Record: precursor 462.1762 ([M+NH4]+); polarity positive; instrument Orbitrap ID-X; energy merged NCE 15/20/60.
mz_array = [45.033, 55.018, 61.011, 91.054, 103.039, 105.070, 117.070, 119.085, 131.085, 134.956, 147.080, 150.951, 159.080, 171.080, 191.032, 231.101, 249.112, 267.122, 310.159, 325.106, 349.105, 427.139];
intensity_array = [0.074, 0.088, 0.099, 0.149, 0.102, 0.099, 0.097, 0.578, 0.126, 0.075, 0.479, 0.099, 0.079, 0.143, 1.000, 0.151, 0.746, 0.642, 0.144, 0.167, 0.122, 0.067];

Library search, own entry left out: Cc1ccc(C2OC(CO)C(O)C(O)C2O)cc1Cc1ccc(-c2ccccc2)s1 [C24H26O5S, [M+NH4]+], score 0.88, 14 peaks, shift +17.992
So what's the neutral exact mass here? 444.1407
So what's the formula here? C24H25FO5S
Assign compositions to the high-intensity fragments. 427.139 C24H24FO4S+, 55.018 C3H3O+, 45.033 C2H5O+
What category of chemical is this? Organic oxygen compounds > Organooxygen compounds > Carbohydrates and carbohydrate conjugates
What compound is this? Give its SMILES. Fc1ccc(-c2ccc(Cc3cc(C4OC(CO)C(O)C(O)C4O)ccc3C)s2)cc1
Best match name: Canagliflozin
